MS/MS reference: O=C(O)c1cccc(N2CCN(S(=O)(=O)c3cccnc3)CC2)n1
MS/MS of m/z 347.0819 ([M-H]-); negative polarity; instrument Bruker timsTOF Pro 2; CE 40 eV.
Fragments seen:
78.0350/7 92.0506/11 93.0456/8 117.0446/3 119.0613/100 141.9967/27 157.0076/5 169.0636/6 170.0720/2 183.0228/6 183.0792/4 184.0877/9 197.0952/3 226.0653/11 239.1299/4 303.0906/2
Collision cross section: 173.0
